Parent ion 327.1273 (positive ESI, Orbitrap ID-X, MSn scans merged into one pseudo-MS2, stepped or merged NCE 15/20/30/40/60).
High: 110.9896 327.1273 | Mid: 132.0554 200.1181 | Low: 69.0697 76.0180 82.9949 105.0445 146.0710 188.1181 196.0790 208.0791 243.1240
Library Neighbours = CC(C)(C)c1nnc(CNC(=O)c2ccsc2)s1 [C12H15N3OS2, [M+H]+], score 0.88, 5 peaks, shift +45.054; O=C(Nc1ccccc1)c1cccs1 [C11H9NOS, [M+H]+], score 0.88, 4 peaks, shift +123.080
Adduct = [M+H]+
Neutral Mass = 326.1201
Formula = C17H18N4OS
Fragments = 200.1181 C12H14N3+; 132.0554 C7H6N3+; 110.9896 C5H3OS+
Groups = amide, nitrile, pyridine, piperidine, thiophene
Smiles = N#Cc1cccnc1N1CCC(CNC(=O)c2cccs2)CC1
